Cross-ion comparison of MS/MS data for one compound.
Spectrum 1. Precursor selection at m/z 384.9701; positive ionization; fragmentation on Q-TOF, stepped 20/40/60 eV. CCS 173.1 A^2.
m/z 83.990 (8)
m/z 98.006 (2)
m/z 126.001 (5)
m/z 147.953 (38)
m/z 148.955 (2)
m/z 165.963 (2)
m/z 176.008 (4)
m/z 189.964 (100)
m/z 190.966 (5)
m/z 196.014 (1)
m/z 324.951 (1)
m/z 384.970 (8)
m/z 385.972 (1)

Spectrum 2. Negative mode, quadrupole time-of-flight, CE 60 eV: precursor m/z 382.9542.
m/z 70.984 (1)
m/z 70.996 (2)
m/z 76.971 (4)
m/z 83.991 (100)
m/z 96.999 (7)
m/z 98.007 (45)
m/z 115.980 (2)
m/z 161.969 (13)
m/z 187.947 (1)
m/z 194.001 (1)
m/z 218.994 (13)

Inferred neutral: 383.9628 from 384.9701 as [M+H]+; 383.9615 from 382.9542 as [M-H]-
Anyone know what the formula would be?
C12H8ClF3N2O3S2
Which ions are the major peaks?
from the [M-H]- precursor, 161.969 C4H4NO2S2-; 83.991 C3H2NS-; 76.971 CHO2S-
Identify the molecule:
N-[2-chloro-6-(trifluoromethyl)phenyl]-2-(1,3-thiazole-2-sulfonyl)acetamide
Structure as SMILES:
O=C(CS(=O)(=O)c1nccs1)Nc1c(Cl)cccc1C(F)(F)F
